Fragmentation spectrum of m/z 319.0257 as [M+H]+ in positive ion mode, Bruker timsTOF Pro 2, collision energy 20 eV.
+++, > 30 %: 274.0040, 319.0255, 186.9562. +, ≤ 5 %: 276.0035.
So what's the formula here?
C12H13BrF2N2O
Precursor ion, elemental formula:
C12H14BrF2N2O+
Fragmentation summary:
274.0040 C11H11BrF2N+
Can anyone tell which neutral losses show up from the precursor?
CH3NO (formamide (or NH3 + CO)) to 274.0040
Which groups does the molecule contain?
amide; tertiary amine; benzene ring; pyrrolidine; aryl fluoride; aryl bromide
Substance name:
(2S,4R)-1-[(2-bromo-6-fluorophenyl)methyl]-4-fluoropyrrolidine-2-carboxamide
Give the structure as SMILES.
NC(=O)C1CC(F)CN1Cc1c(F)cccc1Br
